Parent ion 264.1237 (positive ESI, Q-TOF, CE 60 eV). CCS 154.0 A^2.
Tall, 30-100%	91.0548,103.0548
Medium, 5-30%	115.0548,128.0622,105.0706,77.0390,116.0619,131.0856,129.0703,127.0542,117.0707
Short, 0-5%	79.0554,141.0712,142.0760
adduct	[M+H]+
formula	C14H17NO4
groups	carboxylic acid; amide; benzene ring
smiles	O=C(O)CNC(=O)C1(c2ccccc2)CCOCC1
